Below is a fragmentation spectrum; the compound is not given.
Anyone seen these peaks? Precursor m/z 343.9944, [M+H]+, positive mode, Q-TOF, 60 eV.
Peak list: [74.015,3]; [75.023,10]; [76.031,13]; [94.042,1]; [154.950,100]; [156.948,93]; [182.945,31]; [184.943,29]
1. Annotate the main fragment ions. 182.945 C7H4BrO+; 154.950 C6H4Br+; 76.031 C6H4+; 75.023 C6H3+
2. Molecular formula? C13H14BrNO3S
3. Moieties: ester; amide; methoxy; thioether; benzene ring; aryl bromide
4. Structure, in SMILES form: COC(=O)C1(NC(=O)c2ccccc2Br)CCSC1
